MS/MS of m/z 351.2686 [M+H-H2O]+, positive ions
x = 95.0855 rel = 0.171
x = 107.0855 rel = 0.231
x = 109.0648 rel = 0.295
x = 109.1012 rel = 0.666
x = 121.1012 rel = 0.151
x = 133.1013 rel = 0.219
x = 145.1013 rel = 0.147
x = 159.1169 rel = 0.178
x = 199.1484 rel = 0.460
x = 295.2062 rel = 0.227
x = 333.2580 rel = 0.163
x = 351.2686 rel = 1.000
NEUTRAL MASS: 368.2715
FORMULA: C25H36O2
PRECURSOR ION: C25H35O+
FRAGMENTS: 199.1484 C15H19+, 109.1012 C8H13+, 109.0648 C7H9O+
CLASS: Lipids and lipid-like molecules > Prenol lipids > Sesterterpenoids
NAME: (6a)-21,21-O-dihydroophiobolin G
SMILES: CC(C)=CC=CC(C)C1CCC2(C)CC3C(C)=CC(=O)C3C(CO)=CCC12
MAIN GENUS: Aspergillus
INSTRUMENT: Orbitrap ID-X
COLLISION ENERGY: NCE 30%
